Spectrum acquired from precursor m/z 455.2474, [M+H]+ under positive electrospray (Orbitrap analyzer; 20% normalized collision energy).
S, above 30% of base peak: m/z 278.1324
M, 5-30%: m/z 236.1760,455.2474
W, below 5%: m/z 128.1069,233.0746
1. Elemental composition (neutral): C25H34N4O2S
2. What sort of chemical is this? Benzene and substituted derivatives / N-phenylthioureas
3. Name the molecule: Tenovin-6
4. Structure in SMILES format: CN(C)CCCCC(=O)Nc1ccc(NC(=S)NC(=O)c2ccc(C(C)(C)C)cc2)cc1
